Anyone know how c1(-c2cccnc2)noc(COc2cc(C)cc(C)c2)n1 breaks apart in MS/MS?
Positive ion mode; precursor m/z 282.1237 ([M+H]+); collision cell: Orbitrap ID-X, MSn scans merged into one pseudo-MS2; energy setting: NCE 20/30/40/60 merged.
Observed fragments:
30-100%: 105.0445 161.0583 [C8H7N3O+] 282.1237 [C16H16N3O2+]
5-30%: 51.0229 78.0337 [C5H4N+] 121.0395 135.0804 [C9H11O+]
0-5%: 120.0556 [C6H6N3+] 212.0819
